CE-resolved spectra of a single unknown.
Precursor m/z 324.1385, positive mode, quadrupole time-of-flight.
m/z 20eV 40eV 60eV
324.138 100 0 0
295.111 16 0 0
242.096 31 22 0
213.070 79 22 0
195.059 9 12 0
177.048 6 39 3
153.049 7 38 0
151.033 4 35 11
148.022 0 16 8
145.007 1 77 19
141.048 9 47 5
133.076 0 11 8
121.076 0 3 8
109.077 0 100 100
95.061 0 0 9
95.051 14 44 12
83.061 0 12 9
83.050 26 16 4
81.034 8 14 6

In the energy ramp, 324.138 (C15H22N3O3S+) starts as the base peak and 109.077 (C6H9N2+) ends as it.
Question: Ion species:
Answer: [M+H]+
Question: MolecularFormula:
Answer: C15H21N3O3S
Question: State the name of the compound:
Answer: 3-cyclopentyl-N-[2-(furan-2-yl)ethyl]-1-methyl-1H-pyrazole-4-sulfonamide
Question: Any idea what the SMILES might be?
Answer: c1ccoc1CCNS(=O)(=O)c1cn(C)nc1C1CCCC1
